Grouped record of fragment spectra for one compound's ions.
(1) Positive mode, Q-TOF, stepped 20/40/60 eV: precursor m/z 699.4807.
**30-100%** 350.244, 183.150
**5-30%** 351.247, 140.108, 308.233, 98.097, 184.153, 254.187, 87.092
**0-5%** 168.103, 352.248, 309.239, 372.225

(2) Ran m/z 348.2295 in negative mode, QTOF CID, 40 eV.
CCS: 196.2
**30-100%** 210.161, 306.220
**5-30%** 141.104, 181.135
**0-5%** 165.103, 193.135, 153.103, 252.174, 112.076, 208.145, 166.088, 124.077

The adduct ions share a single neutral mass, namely 349.2367 from 699.4807 as [2M+H]+; 349.2368 from 348.2295 as [M-H]-.
formula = C19H31N3O3
fragments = from the [2M+H]+ precursor, 350.244 C19H32N3O3+, 308.233 C17H30N3O2+, 183.150 C10H19N2O+, 140.108 C8H14NO+, 98.097 C6H12N+
smiles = CC(=O)NC(CC1CCC1)C(=O)NC1CCN(C(=O)CC2CCC2)C1
